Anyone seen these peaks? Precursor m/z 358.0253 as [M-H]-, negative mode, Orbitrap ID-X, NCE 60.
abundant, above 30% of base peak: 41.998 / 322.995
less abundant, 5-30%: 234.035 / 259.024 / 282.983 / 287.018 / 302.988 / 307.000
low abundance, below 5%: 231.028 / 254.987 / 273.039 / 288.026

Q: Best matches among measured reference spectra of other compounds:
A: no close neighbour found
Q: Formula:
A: C16H10ClF4NO2
Q: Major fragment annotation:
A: 322.995 C15H5ClF3NO2-; 307.000 C15H5ClF3NO-; 287.018 C15H4F3NO2-; 234.035 C15H5FNO-; 41.998 CNO-
Q: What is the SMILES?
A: COc1ccc(Cl)cc1C1(F)C(=O)Nc2cc(C(F)(F)F)ccc21
Q: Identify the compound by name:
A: Flindokalner
